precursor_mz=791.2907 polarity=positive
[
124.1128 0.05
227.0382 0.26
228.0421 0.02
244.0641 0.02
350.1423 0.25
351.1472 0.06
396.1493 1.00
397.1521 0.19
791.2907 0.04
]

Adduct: [2M+H]+. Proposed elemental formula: C19H25NO6S. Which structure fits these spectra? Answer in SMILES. COCCS(=O)(=O)c1ccc(C(=O)N2C(C(=O)O)CC3CCCCC32)cc1. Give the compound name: 1-[4-(2-methoxyethanesulfonyl)benzoyl]-octahydro-1H-indole-2-carboxylic acid. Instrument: Bruker timsTOF Pro 2. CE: stepped 20/40/60 eV. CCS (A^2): 270.9.
